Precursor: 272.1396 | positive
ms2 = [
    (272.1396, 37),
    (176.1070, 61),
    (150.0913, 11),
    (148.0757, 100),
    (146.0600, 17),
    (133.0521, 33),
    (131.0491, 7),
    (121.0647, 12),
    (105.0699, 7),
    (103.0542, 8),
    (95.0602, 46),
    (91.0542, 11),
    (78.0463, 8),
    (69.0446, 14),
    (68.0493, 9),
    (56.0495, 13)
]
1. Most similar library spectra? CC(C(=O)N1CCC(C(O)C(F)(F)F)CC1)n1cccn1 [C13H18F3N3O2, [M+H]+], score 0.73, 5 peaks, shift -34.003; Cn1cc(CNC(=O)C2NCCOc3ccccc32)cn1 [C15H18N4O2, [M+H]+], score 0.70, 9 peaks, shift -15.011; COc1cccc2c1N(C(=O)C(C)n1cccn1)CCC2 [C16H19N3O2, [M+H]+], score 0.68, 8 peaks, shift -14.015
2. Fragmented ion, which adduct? [M+H]+
3. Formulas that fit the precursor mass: C15H17N3O2 (+0.9 ppm), C8H17N9S (-1.6 ppm), C10H20F3N3S (-2.5 ppm), C12H18FN3O3 (-3.3 ppm); 9 CHNOPSFCl formulas within 5 ppm
4. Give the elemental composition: C15H17N3O2
5. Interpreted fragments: 176.1070 C11H14NO+; 148.0757 C9H10NO+; 95.0602 C5H7N2+
6. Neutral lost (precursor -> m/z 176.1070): C4H4N2O
7. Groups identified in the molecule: amide, phenol, benzene ring, pyrazole
8. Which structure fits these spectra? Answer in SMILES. c12ccc(O)cc1CN(C(=O)C(C)n1cccn1)CC2
9. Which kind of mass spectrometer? Orbitrap ID-X, MSn scans merged into one pseudo-MS2
10. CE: merged NCE 20/30/40/60
